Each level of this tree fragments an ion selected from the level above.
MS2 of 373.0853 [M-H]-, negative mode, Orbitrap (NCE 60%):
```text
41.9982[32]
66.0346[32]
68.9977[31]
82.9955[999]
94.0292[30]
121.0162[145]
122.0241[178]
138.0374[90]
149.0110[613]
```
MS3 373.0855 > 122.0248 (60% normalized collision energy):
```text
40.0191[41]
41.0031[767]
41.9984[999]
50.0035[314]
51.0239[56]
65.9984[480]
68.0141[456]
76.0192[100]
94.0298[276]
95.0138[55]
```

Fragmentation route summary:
C18H17N2O5S- -(C12H13NO3S)-> C6H4NO2-
formula	C18H18N2O5S
smiles	O=C(Nc1ccc2c(c1)OCCO2)C1COCC(=O)N1Cc1cccs1
